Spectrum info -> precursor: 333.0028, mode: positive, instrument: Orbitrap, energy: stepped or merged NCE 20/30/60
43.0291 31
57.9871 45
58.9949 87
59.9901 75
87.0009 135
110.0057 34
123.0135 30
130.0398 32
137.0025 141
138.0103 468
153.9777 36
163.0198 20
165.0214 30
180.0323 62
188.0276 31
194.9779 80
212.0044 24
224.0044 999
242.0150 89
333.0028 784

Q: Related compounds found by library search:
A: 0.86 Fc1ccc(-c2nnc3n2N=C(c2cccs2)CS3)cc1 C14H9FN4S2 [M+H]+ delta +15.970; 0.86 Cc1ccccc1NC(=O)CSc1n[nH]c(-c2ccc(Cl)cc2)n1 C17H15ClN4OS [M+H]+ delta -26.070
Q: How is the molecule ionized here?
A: [M+H]+
Q: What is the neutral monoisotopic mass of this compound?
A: 331.9957
Q: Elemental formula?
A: C14H9ClN4S2
Q: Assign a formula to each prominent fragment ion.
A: 224.0044 C9H7ClN3S+; 194.9779 C8H4ClN2S+; 180.0323 C8H7ClN3+; 153.9777 C6H4NS2+; 57.9871 C2H2S+
Q: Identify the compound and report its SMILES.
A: Clc1ccccc1-c1nnc2n1N=C(c1cccs1)CS2
